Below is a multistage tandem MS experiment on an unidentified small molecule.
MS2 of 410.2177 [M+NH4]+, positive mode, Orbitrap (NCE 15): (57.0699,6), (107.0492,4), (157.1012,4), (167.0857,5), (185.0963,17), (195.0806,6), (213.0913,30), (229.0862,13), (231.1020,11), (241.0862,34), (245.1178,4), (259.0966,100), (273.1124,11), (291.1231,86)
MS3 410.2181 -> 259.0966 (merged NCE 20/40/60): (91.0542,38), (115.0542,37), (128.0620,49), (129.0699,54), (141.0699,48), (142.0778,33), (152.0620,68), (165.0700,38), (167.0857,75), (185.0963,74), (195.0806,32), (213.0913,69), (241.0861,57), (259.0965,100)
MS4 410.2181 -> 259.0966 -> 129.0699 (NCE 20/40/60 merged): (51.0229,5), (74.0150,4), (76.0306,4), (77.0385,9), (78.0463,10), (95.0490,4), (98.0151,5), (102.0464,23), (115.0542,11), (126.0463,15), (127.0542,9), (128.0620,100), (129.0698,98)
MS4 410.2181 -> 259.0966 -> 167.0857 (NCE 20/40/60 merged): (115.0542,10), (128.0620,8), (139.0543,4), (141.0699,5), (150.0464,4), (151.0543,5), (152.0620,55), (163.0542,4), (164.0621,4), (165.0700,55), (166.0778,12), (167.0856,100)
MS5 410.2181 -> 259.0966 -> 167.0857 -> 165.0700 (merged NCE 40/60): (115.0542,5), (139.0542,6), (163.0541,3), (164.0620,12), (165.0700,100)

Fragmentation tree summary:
C21H32NO7+ -(C6H17NO3)-> C15H15O4+
formula: C21H28O7
class: Terpene lactones
np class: Terpenoids; Sesquiterpenoids; Germacrane sesquiterpenoids
smiles: C=C1C(=O)OC2C=C(CO)CCC=C(C=O)C(OC)C(OC(=O)C(C)CC)C12
